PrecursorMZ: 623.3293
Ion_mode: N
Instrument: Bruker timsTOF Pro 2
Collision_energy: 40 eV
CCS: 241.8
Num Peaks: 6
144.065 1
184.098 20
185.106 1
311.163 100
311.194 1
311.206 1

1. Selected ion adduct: [2M-H]-
2. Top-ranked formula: C15H24N2O5
3. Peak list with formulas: 311.163 C15H23N2O5-; 184.098 C9H14NO3-
4. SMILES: C1CCCN(CC(=O)N2CCOC(CC(=O)O)C2)C(=O)CC1
